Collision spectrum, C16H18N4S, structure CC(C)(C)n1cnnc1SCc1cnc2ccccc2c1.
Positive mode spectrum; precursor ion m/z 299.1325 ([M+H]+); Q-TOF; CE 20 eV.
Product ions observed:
S (above 30% of base peak): 174.038 [C10H8NS+],243.071 [C12H11N4S+] | M (5-30%): 70.041 [C2H4N3+],126.103 [C6H12N3+],142.066 [C10H8N+],299.133 [C16H19N4S+]
Ion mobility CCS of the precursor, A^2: 171.8
